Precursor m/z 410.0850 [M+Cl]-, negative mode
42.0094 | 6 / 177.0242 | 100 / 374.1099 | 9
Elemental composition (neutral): C20H17N5OS
Product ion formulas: 374.1099 C20H16N5OS-; 177.0242 C7H5N4S-
Which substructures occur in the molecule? amide; thioether; benzene ring
Tentative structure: O=C(CCSc1nnnn1-c1ccccc1)Nc1cccc2ccccc12
Instrument: Orbitrap ID-X
CE: NCE 15
